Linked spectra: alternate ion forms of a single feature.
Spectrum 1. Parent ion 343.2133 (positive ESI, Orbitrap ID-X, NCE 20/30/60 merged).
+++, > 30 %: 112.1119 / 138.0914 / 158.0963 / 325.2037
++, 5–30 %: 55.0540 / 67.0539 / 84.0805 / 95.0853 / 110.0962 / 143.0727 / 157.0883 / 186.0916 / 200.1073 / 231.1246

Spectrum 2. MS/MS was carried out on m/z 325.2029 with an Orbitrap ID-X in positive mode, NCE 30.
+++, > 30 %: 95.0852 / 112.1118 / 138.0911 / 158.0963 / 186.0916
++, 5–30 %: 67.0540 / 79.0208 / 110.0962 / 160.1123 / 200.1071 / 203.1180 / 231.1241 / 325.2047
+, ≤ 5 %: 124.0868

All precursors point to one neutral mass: 342.2060 from 343.2133 as [M+H]+; 342.2062 from 325.2029 as [M+H-H2O]+.
formula: C19H26N4O2
fragments: from the [M+H]+ precursor, 138.0914 C8H12NO+, 112.1119 C7H14N+, 110.0962 C7H12N+, 95.0853 C7H11+, 67.0539 C5H7+
smiles: Cc1ccc(-n2nnc(CC(=O)N3CCCC3C(C)(C)O)c2C)cc1
